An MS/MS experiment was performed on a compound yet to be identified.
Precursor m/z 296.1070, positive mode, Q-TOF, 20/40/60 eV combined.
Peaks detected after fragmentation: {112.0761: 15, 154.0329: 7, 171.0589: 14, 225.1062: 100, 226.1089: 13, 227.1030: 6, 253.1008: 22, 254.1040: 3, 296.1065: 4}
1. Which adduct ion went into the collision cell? [M+H-NH3]+
2. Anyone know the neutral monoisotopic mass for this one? 312.1256
3. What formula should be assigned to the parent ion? C13H18N3O3S+
4. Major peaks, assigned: 253.1008 C12H17N2O2S+, 225.1062 C11H17N2OS+, 112.0761 C6H10NO+
5. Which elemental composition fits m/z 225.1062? C11H17N2OS+
6. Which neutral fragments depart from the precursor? CHNO (isocyanic acid) to 253.1008
7. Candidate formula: C13H20N4O3S
8. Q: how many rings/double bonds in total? 6
9. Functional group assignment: amide; imide; urea; thioether; pyrimidine
10. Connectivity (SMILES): CC(C)C(Sc1nc(O)cc(CCC)n1)C(=O)NC(N)=O
11. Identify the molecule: {2-[(4-hydroxy-6-propylpyrimidin-2-yl)sulfanyl]-3-methylbutanoyl}urea
